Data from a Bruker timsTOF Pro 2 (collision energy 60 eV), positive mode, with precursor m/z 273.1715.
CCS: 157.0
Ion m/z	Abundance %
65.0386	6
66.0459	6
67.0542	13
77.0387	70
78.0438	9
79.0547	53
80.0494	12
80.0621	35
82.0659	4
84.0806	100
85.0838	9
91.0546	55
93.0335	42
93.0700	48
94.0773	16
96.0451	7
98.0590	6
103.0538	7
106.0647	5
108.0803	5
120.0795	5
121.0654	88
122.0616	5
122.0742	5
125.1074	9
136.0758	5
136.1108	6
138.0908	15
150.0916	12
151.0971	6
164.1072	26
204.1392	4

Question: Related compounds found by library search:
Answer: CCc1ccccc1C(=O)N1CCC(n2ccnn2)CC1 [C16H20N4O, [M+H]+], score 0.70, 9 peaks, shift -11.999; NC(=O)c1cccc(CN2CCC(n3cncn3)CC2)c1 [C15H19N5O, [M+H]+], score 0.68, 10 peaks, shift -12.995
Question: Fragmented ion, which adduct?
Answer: [M+H]+
Question: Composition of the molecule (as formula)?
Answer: C15H20N4O
Question: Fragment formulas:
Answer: 121.0654 C8H9O+, 93.0700 C7H9+, 93.0335 C6H5O+, 91.0546 C7H7+, 84.0806 C5H10N+, 80.0621 C6H8+, 79.0547 C6H7+, 77.0387 C6H5+
Question: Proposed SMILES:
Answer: O=C(C1CC2C=CC1C2)N1CCCC1Cn1ccnn1
